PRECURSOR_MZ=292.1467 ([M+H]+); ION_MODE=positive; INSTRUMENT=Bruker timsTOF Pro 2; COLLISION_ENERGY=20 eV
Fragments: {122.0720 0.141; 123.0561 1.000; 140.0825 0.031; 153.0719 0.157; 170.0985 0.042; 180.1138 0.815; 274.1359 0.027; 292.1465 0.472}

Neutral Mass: 291.1383
Precursor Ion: C15H19FN3O2+
Fragments: 170.0985 C9H13FNO+; 153.0719 C9H10FO+
Formula: C15H18FN3O2
Rdbe: 8
Groups: amide, benzene ring, pyrazole, aryl fluoride
Smiles: CCc1cc(C(=O)NC(C)COc2ccc(F)cc2)[nH]n1
